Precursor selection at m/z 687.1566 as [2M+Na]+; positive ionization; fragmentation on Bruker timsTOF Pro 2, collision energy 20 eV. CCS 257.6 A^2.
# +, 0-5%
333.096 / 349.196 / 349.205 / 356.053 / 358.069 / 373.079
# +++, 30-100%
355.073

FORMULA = C16H16N2O4S
PRECURSOR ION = C32H32N4NaO8S2+
